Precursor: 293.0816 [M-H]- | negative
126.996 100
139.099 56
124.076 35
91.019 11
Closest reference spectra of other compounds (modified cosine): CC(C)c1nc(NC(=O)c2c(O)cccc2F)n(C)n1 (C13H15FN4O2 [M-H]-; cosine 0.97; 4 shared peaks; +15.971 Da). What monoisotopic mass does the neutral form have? 294.0884. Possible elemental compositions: C13H15ClN4O2 (+1.8 ppm), C6H17F3N6S2 (-6.6 ppm), C10H15FN2O7 (+8.7 ppm); 48 CHNOPSFCl formulas within 10 ppm. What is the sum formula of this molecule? C13H15ClN4O2. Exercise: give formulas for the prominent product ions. 139.099 C6H11N4-; 126.996 C6H4ClO-; 91.019 C6H3O-. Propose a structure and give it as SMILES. CC(C)c1nc(NC(=O)c2c(O)cccc2Cl)n(C)n1. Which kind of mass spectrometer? Bruker timsTOF Pro 2. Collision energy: 40 eV. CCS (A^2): 170.2.
